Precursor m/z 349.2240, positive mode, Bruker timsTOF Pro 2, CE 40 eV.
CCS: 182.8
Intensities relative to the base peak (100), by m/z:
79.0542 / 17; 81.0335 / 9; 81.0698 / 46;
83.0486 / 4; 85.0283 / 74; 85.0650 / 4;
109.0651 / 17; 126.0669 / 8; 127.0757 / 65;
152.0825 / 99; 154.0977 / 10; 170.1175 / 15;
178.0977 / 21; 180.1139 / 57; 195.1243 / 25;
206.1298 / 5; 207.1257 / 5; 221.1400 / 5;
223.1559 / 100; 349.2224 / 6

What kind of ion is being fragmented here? [M+H]+
Determine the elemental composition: C18H28N4O3
What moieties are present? amide, aniline nitrogen, piperazine, pyrimidine
Inferred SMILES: CCOc1cc(C)nc(N2CCN(C(=O)CCC3CCCO3)CC2)n1
